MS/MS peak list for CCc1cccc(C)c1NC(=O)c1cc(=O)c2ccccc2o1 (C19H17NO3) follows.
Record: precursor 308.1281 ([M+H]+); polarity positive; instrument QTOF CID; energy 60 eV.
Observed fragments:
# large
77.0392 [C6H5+]	91.0545 [C7H7+]	121.0293	147.0455 [C9H7O2+]
# medium
93.0339	130.0656 [C9H8N+]	144.0812 [C10H10N+]	154.0657
Ion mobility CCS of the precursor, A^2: 176.8
